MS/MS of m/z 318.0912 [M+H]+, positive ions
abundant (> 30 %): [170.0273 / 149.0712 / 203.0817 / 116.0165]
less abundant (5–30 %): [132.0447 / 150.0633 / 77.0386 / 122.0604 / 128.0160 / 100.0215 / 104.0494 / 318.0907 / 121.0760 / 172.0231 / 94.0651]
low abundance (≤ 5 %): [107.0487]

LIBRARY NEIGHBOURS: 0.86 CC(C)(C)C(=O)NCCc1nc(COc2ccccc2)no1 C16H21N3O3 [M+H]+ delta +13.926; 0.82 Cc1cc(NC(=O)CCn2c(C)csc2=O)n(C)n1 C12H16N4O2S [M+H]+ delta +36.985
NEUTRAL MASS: 317.0834
FORMULA: C15H15N3O3S
PRECURSOR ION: C15H16N3O3S+
GROUPS: benzene ring; thiazole
SMILES: Cc1csc(=O)n1CCc1nc(COc2ccccc2)no1
NAME: 4-methyl-3-{2-[3-(phenoxymethyl)-1,2,4-oxadiazol-5-yl]ethyl}-2,3-dihydro-1,3-thiazol-2-one
INSTRUMENT: Bruker timsTOF Pro 2
COLLISION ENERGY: 20/40/60 eV combined
CCS: 169.9
